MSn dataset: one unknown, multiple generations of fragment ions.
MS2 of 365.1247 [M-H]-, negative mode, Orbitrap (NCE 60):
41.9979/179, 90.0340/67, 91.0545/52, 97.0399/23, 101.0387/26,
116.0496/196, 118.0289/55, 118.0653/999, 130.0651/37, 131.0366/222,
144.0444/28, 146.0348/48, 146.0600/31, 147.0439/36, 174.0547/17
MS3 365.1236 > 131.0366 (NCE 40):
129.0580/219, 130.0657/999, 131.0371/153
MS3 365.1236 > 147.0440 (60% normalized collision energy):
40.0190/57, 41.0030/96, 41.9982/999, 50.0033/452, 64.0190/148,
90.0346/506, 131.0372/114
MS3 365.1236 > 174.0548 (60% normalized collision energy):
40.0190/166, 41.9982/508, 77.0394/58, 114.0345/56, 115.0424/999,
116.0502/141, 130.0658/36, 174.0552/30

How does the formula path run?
C19H17N4O4- -(C12H12NO3)-> C7H5N3O-
C19H17N4O4- -(C11H11O3)-> C8H6N4O-
Question: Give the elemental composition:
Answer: C19H18N4O4
Question: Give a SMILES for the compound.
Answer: CC(C(=O)NC(Cc1ccccc1)C(=O)O)n1nnc2ccccc2c1=O
